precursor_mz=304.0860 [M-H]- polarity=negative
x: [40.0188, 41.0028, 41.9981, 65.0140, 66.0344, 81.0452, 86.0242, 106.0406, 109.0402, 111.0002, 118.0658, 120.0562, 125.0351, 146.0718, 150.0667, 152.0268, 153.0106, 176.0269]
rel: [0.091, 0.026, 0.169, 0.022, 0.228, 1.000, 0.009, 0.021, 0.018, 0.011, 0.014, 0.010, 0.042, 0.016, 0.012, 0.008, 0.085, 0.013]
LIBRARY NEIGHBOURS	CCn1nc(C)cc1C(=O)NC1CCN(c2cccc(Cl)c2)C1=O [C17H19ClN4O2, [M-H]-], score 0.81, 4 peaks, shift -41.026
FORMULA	C15H16ClN3O2
FRAGMENTS	153.0106 C8H6ClO-, 81.0452 C4H5N2-, 66.0344 C4H4N-, 41.9981 CNO-, 40.0188 C2H2N-
SMILES	Cc1cc(C(=O)N2CCOC(c3ccc(Cl)cc3)C2)n[nH]1
INSTRUMENT	Orbitrap ID-X
COLLISION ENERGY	60% (normalized)
